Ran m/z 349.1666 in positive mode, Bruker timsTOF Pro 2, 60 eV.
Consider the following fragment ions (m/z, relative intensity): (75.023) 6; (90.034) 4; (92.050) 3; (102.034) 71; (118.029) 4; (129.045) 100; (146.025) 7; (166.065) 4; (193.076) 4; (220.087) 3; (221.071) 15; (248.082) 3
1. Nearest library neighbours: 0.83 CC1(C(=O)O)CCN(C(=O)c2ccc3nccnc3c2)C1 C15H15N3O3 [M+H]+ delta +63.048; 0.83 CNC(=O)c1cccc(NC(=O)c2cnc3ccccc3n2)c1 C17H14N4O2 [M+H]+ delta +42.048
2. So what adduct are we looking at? [M+H]+
3. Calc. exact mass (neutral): 348.1586
4. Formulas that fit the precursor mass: C20H20N4O2 (+2.0 ppm), C10H27ClFN6O2P (-3.6 ppm), C12H25ClN8S (-5.2 ppm), C11H23F3N4O5 (-7.8 ppm), C10H24N10S2 (-9.6 ppm); 63 CHNOPSFCl formulas within 10 ppm
5. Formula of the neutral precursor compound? C20H20N4O2
6. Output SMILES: CCN(CC)C(=O)c1cccc(NC(=O)c2cnc3ccccc3n2)c1
